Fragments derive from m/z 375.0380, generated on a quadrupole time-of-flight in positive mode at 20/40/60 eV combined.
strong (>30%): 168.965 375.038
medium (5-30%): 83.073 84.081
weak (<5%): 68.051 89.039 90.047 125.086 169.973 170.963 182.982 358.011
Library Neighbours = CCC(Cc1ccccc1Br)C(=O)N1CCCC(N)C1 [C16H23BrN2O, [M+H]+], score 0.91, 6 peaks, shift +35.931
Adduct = [M+H]+
Neutral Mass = 374.0300
Formula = C14H19BrN2O3S
Fragments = 358.011 C14H17BrNO3S+; 168.965 C7H6Br+; 89.039 C7H5+; 84.081 C5H10N+; 83.073 C5H9N+
Groups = amide; sulfone; primary amine; benzene ring; piperidine; aryl bromide
Name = 1-(3-aminopiperidin-1-yl)-2-[(3-bromophenyl)methanesulfonyl]ethan-1-one
Smiles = NC1CCCN(C(=O)CS(=O)(=O)Cc2cccc(Br)c2)C1
